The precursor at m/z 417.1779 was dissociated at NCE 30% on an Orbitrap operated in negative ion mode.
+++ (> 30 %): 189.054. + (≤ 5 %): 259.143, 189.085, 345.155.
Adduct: [M-H]-
Formula: C20H26N4O6
Name: EiM08-08824
Smiles: CCc1cc(=O)oc2cc(OC(C)C(=O)NC(CCCN=C(N)N)C(=O)O)ccc12
